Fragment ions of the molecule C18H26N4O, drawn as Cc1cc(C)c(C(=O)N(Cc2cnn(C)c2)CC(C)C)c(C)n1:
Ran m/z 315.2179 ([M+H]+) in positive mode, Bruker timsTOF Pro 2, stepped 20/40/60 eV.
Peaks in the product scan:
add_peak(315.219, 100)
add_peak(242.129, 4)
add_peak(221.166, 6)
add_peak(148.077, 43)
add_peak(120.082, 17)
add_peak(105.059, 2)
add_peak(95.061, 15)
add_peak(93.071, 2)
add_peak(91.055, 2)
add_peak(77.040, 3)
